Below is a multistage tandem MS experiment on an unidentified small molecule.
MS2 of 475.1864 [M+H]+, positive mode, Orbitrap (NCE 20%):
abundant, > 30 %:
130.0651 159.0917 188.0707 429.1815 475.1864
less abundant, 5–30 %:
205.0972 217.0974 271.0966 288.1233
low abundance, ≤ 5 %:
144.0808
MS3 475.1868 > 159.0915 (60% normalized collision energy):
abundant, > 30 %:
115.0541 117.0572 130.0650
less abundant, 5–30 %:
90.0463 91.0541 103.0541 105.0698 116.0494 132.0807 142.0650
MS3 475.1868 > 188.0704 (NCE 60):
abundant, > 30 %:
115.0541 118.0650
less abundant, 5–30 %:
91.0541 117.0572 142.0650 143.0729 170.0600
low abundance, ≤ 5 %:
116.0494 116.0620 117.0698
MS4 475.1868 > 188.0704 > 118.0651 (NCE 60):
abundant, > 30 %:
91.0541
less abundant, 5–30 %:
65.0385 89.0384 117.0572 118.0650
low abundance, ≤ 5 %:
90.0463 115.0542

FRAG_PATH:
C27H27N2O6+ -(C17H16O6)-> C10H11N2+
C27H27N2O6+ -(C16H17NO4)-> C11H10NO2+ -(C3H2O2)-> C8H8N+
From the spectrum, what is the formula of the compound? C27H26N2O6. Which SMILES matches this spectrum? Cc1cc(OCC(=O)NC(Cc2c[nH]c3ccccc23)C(=O)O)c2c3c(c(=O)oc2c1)CCCC3. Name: EiM07-17269.
